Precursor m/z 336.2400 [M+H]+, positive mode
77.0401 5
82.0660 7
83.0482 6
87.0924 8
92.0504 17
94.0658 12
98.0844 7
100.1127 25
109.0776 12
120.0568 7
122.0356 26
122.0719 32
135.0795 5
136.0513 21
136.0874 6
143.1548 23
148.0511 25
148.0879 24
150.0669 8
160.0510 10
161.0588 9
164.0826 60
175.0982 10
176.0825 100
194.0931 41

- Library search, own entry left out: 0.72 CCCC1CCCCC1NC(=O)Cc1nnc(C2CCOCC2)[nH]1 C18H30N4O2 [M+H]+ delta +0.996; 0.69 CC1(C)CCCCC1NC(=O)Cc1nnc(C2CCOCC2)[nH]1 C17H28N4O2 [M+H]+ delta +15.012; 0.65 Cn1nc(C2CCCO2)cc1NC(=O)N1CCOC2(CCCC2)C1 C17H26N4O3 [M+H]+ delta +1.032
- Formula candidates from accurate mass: C17H29N5O2 (+1.8 ppm), C15H34N3O3P (-3.1 ppm), C12H30ClN9 (+4.3 ppm); 11 CHNOPSFCl formulas within 10 ppm
- MolecularFormula: C17H29N5O2
- Does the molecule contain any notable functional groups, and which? amide; tertiary amine; piperazine
- Annotation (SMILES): CC(C)C1CN(C)CCN1C(=O)Cc1nnc(C2CCOCC2)[nH]1
- MS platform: Bruker timsTOF Pro 2
- Collision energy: 60 eV
- Collision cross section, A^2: 183.7
